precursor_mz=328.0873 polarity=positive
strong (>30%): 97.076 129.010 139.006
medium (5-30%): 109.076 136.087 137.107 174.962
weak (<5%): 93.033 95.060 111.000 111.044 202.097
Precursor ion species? [M+H]+. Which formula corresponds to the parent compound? C14H18ClN3O2S. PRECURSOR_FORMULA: C14H19ClN3O2S+. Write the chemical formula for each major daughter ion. 174.962 C6H4ClO2S+; 137.107 C8H13N2+; 136.087 C7H10N3+; 109.076 C6H9N2+; 97.076 C5H9N2+; 95.060 C5H7N2+. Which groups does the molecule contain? sulfonamide; benzene ring; pyrazole; aryl chloride. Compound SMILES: Cc1cc(C)n(CC(C)NS(=O)(=O)c2ccc(Cl)cc2)n1. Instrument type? Orbitrap ID-X. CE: NCE 60%.
